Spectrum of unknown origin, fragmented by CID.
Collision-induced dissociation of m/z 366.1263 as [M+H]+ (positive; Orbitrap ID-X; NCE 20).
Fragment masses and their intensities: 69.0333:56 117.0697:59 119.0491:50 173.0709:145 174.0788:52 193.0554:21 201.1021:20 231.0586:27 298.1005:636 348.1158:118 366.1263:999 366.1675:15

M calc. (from [M+H]+): 366.1263 - 1.0073 = 365.1190 Da
Accurate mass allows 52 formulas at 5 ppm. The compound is C20H19N3O2S (-2.1 ppm, 13 rings plus double bonds).
Assigned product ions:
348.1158 C20H18N3OS+, loss of water (H2O)
298.1005 C16H16N3OS+, loss of C4H4O
174.0788 C10H10N2O+, loss of C10H10NOS
173.0709 C10H9N2O+, loss of C10H11NOS
69.0333 C4H5O+, loss of C16H15N3OS
Assign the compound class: Anilides
Hit: N-[4-({[5-(2-METHYLPHENYL)-1,3,4-OXADIAZOL-2-YL]METHYL}SULFANYL)PHENYL]CYCLOPROPANECARBOXAMIDE, C20H19N3O2S, Cc1ccccc1-c1nnc(CSc2ccc(NC(=O)C3CC3)cc2)o1
